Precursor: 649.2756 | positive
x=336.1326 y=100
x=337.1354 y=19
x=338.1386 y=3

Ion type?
[2M+Na]+
Provide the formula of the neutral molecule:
C17H19N3O3
Count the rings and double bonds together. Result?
10
Instrument:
Bruker timsTOF Pro 2
CE:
20 eV
CCS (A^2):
263.6
